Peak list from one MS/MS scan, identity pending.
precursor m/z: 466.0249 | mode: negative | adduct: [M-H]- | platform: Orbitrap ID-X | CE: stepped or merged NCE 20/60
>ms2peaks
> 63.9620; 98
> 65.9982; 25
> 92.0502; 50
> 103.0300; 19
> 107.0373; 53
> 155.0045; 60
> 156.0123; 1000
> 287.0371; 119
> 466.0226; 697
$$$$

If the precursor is [M-H]-, then M = 466.0249 + 1.0073 = 467.0322 Da.
201 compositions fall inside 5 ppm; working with C20H13ClF3N3O3S (+0.8 ppm; RDBE 14).
Breaking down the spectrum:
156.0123 C6H6NO2S-, loss of C14H6ClF3N2O
92.0502 C6H6N-, loss of C14H6ClF3N2O3S
63.9620 O2S-, loss of C20H12ClF3N3O
These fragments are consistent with Lp-PLA2-IN-3, C20H13ClF3N3O3S (N#Cc1cc(NS(=O)(=O)c2ccc(N)cc2)ccc1Oc1ccc(Cl)c(C(F)(F)F)c1).
